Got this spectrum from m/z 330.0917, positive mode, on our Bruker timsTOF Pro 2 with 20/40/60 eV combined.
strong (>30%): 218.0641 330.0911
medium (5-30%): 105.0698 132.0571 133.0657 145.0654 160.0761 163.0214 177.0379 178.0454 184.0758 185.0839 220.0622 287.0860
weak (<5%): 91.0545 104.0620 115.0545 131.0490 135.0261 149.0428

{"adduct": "[M+H]+", "neutral_mass": "329.0834", "precursor_ion": "C16H16N3O3S+", "fragments": "218.0641 C12H12NOS+, 105.0698 C8H9+, 91.0545 C7H7+", "formula": "C16H15N3O3S", "rdbe": "11", "groups": "methoxy; benzene ring; thiazole; pyrimidine", "smiles": "COc1ccc(C)cc1-c1csc(Cn2ccc(=O)[nH]c2=O)n1"}
